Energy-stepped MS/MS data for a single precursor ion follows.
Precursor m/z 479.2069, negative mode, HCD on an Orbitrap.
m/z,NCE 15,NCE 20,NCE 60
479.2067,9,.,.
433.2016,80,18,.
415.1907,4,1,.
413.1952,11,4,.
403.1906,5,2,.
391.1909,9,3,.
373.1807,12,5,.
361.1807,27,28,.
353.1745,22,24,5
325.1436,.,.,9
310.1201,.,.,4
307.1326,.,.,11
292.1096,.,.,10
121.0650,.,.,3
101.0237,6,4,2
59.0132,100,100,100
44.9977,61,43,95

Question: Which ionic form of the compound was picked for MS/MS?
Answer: [M+HCOO]-
Question: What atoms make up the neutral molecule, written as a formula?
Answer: C24H31FO6
Question: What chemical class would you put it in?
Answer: Pregnane steroids
Question: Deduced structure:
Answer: CC(=O)OCC(=O)C1(O)C(C)CC2C3CCC4=CC(=O)C=CC4(C)C3(F)C(O)CC21C
Question: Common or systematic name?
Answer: Dexamethasone acetate
